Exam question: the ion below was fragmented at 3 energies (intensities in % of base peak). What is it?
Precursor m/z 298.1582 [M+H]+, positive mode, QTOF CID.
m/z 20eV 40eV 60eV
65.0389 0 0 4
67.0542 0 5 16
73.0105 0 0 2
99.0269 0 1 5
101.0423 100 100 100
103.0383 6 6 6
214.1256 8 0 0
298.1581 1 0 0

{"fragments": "101.0423 C5H9S+, 67.0542 C5H7+", "formula": "C14H23N3O2S", "smiles": "Cc1noc(C(NC2CCCSC2)C2CCOCC2)n1"}
